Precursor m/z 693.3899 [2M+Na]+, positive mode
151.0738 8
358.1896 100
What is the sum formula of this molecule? C21H25N3O. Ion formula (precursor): C42H50N6NaO2+. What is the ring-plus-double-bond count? 11. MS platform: Bruker timsTOF Pro 2. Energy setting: 20/40/60 eV combined. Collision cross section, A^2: 267.9.
